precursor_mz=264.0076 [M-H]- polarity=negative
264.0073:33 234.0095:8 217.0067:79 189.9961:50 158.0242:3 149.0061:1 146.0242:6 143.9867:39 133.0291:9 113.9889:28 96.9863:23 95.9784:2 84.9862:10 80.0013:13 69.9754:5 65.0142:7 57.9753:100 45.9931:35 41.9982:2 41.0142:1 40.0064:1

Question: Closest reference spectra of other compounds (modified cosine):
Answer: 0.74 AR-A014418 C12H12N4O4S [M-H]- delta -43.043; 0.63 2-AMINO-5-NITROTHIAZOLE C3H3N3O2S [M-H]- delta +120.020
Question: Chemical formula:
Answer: C10H7N3O4S
Question: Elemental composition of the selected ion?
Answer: C10H6N3O4S-
Question: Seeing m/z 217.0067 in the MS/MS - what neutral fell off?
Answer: HNO2
Question: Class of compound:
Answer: Benzenoids > Benzene and substituted derivatives > Benzoic acids and derivatives
Question: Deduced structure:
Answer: O=C(Nc1ncc([N+](=O)[O-])s1)c1ccccc1O
Question: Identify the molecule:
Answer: Tizoxanide
Question: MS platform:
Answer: Orbitrap ID-X, MSn scans merged into one pseudo-MS2
Question: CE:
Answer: merged NCE 20/30/40/60
